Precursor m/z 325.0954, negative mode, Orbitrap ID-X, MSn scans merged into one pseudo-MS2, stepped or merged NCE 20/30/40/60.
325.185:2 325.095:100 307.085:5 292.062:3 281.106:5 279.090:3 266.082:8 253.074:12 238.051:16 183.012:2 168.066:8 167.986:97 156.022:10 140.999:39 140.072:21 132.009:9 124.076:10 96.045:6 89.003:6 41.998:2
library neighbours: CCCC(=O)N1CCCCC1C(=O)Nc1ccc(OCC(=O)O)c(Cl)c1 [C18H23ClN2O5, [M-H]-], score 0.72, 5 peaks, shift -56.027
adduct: [M-H]-
neutral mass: 326.1033
formula: C15H19ClN2O4
precursor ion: C15H18ClN2O4-
smiles: COc1ccc(NC(=O)CN2CCCC2(C)C(=O)O)cc1Cl
